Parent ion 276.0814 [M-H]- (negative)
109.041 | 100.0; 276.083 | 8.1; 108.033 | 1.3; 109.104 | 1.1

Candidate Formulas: C11H9F2N7 (-0.3 ppm), C13H15N3O2S (+0.6 ppm), C10H13F6NO (-5.3 ppm), C15H13F2NO2 (-10.0 ppm); 31 CHNOPSFCl formulas within 10 ppm
Formula: C13H15N3O2S
Rdbe: 8
Smiles: CC(C)c1nc(CC(=O)Nc2cnccc2O)cs1
Instrument: Bruker timsTOF Pro 2
Collision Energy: 20 eV
Ccs: 169.7
